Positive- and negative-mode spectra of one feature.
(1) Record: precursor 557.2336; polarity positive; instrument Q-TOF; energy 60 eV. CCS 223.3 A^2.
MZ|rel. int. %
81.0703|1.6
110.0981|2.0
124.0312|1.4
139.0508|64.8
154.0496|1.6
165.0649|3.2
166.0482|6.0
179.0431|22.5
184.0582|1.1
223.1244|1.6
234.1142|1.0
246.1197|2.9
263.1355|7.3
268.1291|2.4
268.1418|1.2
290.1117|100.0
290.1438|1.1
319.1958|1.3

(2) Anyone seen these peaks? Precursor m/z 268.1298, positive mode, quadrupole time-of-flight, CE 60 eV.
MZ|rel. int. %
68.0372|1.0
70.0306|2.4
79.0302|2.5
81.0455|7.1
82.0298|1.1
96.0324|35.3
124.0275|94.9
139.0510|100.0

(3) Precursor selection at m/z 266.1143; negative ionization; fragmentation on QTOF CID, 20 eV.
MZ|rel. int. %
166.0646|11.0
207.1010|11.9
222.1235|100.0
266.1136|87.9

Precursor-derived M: 267.1222 from 557.2336 as [2M+Na]+; 267.1225 from 268.1298 as [M+H]+; 267.1216 from 266.1143 as [M-H]-.
FORMULA	C12H17N3O4
FRAGMENTS	from the [2M+Na]+ precursor, 290.1117 C12H17N3NaO4+; 166.0482 C6H9NNaO3+; 165.0649 C8H9N2O2+; 139.0508 C6H7N2O2+
SMILES	COc1cc(C(=O)N2CCCC(C(=O)O)C2)nn1C
